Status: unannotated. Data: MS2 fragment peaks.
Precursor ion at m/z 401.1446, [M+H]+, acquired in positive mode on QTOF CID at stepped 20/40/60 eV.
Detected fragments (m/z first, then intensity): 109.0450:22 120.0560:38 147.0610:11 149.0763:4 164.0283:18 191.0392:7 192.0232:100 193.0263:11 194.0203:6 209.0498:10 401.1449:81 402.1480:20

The [M+H]+ assignment implies a neutral mass of 401.1446 - 1.0073 = 400.1373 Da.
Formula: C20H21FN4O2S, +1.0 ppm, RDBE 12 (one of 157 candidates at 10 ppm).
Observed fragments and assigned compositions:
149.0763 C10H10F+, loss of C10H12N4O2S
147.0610 C10H8F+, loss of C10H14N4O2S
109.0450 C7H6F+, loss of C13H16N4O2S; fluorobenzyl
The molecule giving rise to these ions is Cn1cc(-c2nc(C(=O)NCC3(c4cccc(F)c4)CCOCC3)cs2)cn1 (C20H21FN4O2S).
